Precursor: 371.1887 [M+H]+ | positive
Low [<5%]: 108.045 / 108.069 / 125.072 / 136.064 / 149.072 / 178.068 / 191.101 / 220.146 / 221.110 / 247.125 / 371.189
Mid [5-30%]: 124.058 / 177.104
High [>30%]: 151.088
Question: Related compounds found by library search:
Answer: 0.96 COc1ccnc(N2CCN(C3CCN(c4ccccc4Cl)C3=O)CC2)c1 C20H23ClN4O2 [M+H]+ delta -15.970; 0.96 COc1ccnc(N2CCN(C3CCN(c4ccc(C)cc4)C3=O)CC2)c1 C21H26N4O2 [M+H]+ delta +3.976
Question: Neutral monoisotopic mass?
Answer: 370.1805
Question: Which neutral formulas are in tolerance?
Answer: C14H31ClN4O3S (+2.4 ppm), C20H23FN4O2 (+2.5 ppm), C10H27ClN10OS (+9.6 ppm); 65 CHNOPSFCl formulas within 10 ppm
Question: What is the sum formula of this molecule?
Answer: C20H23FN4O2
Question: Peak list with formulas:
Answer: 124.058 C7H7FN+
Question: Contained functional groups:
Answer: lactam; methoxy; tertiary amine; benzene ring; pyridine; piperazine; aryl fluoride
Question: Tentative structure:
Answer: C1CN(C2CCN(c3ccccc3F)C2=O)CCN1c1cc(OC)ccn1
Question: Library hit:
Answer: 1-(2-fluorophenyl)-3-[4-(4-methoxypyridin-2-yl)piperazin-1-yl]pyrrolidin-2-one
Question: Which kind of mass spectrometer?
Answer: Bruker timsTOF Pro 2
Question: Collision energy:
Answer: 40 eV
Question: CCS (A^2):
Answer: 185.8
